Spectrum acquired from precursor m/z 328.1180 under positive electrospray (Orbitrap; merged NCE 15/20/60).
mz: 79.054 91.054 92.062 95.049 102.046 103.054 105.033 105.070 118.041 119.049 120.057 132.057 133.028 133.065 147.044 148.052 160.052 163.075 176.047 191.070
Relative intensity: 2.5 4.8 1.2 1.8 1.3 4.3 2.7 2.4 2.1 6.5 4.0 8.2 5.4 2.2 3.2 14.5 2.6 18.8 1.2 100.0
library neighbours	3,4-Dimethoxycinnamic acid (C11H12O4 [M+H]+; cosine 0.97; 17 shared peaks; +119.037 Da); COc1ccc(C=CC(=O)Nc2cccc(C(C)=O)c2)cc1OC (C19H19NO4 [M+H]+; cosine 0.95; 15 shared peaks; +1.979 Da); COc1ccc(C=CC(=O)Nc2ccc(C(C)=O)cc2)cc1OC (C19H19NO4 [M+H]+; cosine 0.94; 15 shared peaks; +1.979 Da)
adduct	[M+H]+
formula	C18H17NO5
fragments	191.070 C11H11O3+; 163.075 C10H11O2+; 148.052 C9H8O2+
groups	carboxylic acid; amide; methoxy; benzene ring
name	tranilast
smiles	COc1ccc(C=CC(=O)Nc2ccccc2C(=O)O)cc1OC
